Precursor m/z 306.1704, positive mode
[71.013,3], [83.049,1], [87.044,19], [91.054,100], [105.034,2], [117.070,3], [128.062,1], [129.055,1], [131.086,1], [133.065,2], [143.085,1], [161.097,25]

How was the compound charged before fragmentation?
[M+H]+
Possible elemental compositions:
C10H23N7O2S (-0.9 ppm), C17H23NO4 (+1.4 ppm), C15H25F2NOS (+2.1 ppm), C8H22F3N7S (+7.1 ppm), C7H22ClF2N9 (-7.7 ppm); 18 CHNOPSFCl formulas within 10 ppm
Formula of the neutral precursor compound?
C17H23NO4
Assign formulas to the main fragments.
161.097 C11H13O+; 91.054 C7H7+; 87.044 C4H7O2+; 71.013 C3H3O2+
Diagnostic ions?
91.054 = benzyl/tropylium
Functional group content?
amide; benzene ring
Best-matching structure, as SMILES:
O=C(CC1OCCCO1)NC(c1ccccc1)C1CCCO1
MS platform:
Bruker timsTOF Pro 2
Collision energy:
40 eV
CCS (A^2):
165.2
